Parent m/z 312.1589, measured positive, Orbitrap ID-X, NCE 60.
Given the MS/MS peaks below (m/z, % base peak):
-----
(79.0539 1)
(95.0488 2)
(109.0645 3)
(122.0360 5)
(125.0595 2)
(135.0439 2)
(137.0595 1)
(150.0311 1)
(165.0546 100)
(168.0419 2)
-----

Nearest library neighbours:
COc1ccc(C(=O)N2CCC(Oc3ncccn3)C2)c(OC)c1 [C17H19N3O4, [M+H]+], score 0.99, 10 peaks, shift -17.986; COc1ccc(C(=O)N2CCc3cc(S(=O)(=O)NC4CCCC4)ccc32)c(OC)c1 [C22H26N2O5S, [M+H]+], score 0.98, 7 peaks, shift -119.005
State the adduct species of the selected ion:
[M+H]+
Elemental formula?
C19H21NO3
Can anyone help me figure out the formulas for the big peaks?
165.0546 C9H9O3+, 122.0360 C7H6O2+, 109.0645 C7H9O+
Groups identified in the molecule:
amide; methoxy; benzene ring
Structure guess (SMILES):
COc1ccc(C(=O)Nc2cccc3c2CCCC3)c(OC)c1
